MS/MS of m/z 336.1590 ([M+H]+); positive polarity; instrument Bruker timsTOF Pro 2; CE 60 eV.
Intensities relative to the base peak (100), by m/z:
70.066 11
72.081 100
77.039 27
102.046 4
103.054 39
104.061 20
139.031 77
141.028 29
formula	C16H22ClN5O
smiles	Cc1cc(CNC(=O)Nc2ccn(CCN(C)C)n2)ccc1Cl
name	1-[(4-chloro-3-methylphenyl)methyl]-3-{1-[2-(dimethylamino)ethyl]-1H-pyrazol-3-yl}urea
